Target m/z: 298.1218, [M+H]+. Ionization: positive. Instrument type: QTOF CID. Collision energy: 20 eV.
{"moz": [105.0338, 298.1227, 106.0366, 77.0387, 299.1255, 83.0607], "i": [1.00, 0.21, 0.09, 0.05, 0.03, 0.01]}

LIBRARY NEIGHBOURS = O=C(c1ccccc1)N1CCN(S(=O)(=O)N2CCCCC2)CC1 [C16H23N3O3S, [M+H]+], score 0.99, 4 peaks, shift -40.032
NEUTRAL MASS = 297.1147
CANDIDATE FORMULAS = C13H19N3O3S (-0.6 ppm), C8H20ClN7OS (+2.2 ppm), C8H14F3N7O2 (-5.3 ppm); 33 CHNOPSFCl formulas within 10 ppm
FORMULA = C13H19N3O3S
PRECURSOR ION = C13H20N3O3S+
RDBE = 6
SMILES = c1(C(=O)N2CCN(S(=O)(=O)N(C)C)CC2)ccccc1
